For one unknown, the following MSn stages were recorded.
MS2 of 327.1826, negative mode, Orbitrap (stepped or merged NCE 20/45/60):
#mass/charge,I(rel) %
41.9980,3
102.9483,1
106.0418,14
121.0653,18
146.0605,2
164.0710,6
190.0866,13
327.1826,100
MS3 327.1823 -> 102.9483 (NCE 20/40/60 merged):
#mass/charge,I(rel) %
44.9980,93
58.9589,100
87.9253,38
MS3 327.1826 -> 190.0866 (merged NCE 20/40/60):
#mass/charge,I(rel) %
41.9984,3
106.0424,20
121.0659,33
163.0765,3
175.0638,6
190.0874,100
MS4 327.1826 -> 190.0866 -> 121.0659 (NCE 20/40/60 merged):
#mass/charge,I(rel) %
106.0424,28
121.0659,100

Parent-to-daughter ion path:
C18H23N4O2- -(C7H11N3)-> C11H12NO2- -(C3H3NO)-> C8H9O-
Adduct	[M-H]-
Formula	C18H24N4O2
Smiles	CCc1ccc(O)c(C(=O)NC2CCN(c3nccn3C)CC2)c1
